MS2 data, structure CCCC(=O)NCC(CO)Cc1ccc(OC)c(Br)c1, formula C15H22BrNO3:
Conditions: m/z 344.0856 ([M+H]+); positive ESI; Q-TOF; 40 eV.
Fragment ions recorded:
129.071 5 C10H9+
145.066 17 C10H9O+
159.081 10 C11H11O+
160.089 51 C11H12O+
198.976 100 C8H8BrO+
239.007 7 C11H12BrO+
274.044 5 C11H17BrNO2+
